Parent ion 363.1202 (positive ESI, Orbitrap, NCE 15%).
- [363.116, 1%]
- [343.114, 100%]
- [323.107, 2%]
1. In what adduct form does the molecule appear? [M+H]+
2. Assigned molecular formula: C20H17F3O3
3. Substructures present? ketone, benzene ring, trifluoromethyl
4. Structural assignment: C1(c2ccccc2C(F)(F)F)C2=C(CCCC2=O)OC2=C1C(=O)CCC2
5. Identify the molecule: 9-[2-(trifluoromethyl)phenyl]-3,4,5,6,7,9-hexahydro-1H-xanthene-1,8(2H)-dione
